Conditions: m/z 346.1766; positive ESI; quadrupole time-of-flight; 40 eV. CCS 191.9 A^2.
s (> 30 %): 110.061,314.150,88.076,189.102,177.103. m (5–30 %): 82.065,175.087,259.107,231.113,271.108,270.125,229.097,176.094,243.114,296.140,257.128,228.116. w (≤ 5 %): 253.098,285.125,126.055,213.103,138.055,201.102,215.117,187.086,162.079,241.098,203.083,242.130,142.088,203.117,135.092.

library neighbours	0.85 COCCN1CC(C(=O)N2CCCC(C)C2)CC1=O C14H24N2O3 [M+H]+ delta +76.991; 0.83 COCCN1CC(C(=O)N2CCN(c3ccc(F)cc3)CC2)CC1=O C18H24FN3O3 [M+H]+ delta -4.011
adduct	[M+H]+
neutral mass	345.1689
formula	C18H23N3O4
fragments	314.150 C17H20N3O3+, 189.102 C11H13N2O+, 177.103 C10H13N2O+, 110.061 C6H8NO+, 88.076 C4H10NO+
neutral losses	CH4O (methanol) to 314.150
rdbe	9
smiles	N1(CCOC)CC(C(=O)Nc2ccc3c(c2)CCC(=O)N3C)CC1=O
